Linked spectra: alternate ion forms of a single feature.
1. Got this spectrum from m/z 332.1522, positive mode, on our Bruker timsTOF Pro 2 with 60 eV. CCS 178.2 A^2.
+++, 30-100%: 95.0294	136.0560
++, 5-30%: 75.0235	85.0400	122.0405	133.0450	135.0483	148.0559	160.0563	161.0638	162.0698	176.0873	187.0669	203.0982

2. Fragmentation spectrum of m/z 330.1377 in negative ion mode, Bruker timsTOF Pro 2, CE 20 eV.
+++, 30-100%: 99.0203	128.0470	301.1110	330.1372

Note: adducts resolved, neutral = 331.1449 from 332.1522 as [M+H]+; 331.1450 from 330.1377 as [M-H]-.
{"formula": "C16H18FN5O2", "fragments": "from the [M-H]- precursor, 301.1110 C15H14FN4O2-, 128.0470 C4H6N3O2-, 99.0203 C3H3N2O2-", "smiles": "Cc1c(C(C)NC(=O)C2CNC(=O)N2)cnn1-c1ccc(F)cc1", "name": "N-{1-[1-(4-fluorophenyl)-5-methyl-1H-pyrazol-4-yl]ethyl}-2-oxoimidazolidine-4-carboxamide"}
